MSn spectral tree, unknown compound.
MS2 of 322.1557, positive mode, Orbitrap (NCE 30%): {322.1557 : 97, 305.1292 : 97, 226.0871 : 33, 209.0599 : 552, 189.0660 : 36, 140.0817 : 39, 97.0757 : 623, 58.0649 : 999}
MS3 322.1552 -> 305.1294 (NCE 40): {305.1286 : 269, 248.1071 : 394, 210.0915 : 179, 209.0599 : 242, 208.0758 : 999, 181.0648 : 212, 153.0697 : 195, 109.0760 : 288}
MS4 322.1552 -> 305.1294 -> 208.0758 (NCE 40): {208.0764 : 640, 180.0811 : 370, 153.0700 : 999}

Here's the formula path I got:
C19H20N3O2+ -(H3N)-> C19H17N2O2+
adduct: [M+H]+
formula: C19H19N3O2
smiles: CNC(C)Cc1noc(-c2oc3c(ccc4ccccc43)c2C)n1
